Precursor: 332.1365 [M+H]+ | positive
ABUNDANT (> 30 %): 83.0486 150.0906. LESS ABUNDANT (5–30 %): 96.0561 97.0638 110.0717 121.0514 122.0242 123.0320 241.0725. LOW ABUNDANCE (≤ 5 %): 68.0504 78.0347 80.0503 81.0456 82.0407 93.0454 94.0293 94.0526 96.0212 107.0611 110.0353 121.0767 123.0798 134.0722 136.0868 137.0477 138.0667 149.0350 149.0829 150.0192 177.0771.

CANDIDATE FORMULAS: C12H26FNO4S2 (+1.5 ppm), C15H17N5O4 (+3.5 ppm), C10H17F4N5O3 (+7.5 ppm); 53 CHNOPSFCl formulas within 10 ppm
FORMULA: C15H17N5O4
PRECURSOR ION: C15H18N5O4+
SMILES: COCc1nc2n(n1)CCCC2NC(=O)c1ccc(C(=O)O)cn1
INSTRUMENT: Bruker timsTOF Pro 2
COLLISION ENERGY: 60 eV
CCS: 179.7
